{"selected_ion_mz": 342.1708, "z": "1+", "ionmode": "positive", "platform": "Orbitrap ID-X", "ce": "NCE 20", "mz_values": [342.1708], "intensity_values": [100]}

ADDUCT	[M+H]+
FORMULA	C21H19N5
